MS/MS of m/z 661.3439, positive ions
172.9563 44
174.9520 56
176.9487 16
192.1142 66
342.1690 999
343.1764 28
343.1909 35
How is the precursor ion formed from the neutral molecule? [2M+Na]+
Mass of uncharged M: 319.1784
State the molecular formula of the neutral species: C18H25NO4
Compound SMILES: O=C(CC1COc2cc(OC)ccc21)N(C)CC1CCCC1O
Instrument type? Bruker timsTOF Pro 2
Energy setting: 60 eV
CCS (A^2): 237.6
